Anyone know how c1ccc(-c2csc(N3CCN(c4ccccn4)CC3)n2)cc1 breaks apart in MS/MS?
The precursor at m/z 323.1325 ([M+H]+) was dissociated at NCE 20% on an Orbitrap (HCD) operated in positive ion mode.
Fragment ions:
323.132 = 100 (C18H19N4S+) | 121.076 = 30 (C7H9N2+) | 147.091 = 7 (C9H11N2+) | 203.063 = 6 (C11H11N2S+) | 148.087 = 2 (C8H10N3+)
